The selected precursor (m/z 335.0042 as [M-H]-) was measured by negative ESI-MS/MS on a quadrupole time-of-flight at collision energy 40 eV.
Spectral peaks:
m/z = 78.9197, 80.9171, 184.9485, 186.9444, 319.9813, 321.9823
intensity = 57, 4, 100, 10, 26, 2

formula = C14H13BrN2O3
smiles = COc1ccc(NC(=O)c2ccc(C)[nH]c2=O)cc1Br
name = N-(3-bromo-4-methoxyphenyl)-6-methyl-2-oxo-1,2-dihydropyridine-3-carboxamide
